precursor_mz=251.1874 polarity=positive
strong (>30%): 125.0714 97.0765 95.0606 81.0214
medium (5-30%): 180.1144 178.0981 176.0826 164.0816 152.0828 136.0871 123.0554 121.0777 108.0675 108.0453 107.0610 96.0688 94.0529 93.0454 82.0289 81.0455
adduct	[M+H]+
neutral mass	250.1794
candidate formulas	C10H23FN4O2 (-1.5 ppm), C13H22N4O (+3.0 ppm), C11H27N2O2P (-3.6 ppm), C12H27ClN2O (-4.3 ppm), C12H26O5 (+8.4 ppm)
formula	C13H22N4O
smiles	C1CN(CC)CCN1c1nc(C)nc(OC)c1C
name	4-(4-ethylpiperazin-1-yl)-6-methoxy-2,5-dimethylpyrimidine
instrument	Bruker timsTOF Pro 2
collision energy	60 eV
ccs	156.7
